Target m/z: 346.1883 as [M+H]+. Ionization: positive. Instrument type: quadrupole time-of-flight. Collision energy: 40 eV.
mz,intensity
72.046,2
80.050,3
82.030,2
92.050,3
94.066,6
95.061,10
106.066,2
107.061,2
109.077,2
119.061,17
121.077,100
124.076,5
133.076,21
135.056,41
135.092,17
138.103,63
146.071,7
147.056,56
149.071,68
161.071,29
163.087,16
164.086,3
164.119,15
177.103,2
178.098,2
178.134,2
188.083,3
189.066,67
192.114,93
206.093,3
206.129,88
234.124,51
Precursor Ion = C17H24N5O3+
Fragments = 206.129 C11H16N3O+; 192.114 C10H14N3O+; 189.066 C10H9N2O2+; 149.071 C8H9N2O+; 121.077 C7H9N2+
Formula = C17H23N5O3
Rdbe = 9
Groups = amide, lactam, pyrazole
Smiles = c1conc1CN(C)C(=O)C1CCC(=O)N(CC)C1c1cnn(C)c1
Name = 1-ethyl-N-methyl-2-(1-methyl-1H-pyrazol-4-yl)-N-[(1,2-oxazol-3-yl)methyl]-6-oxopiperidine-3-carboxamide
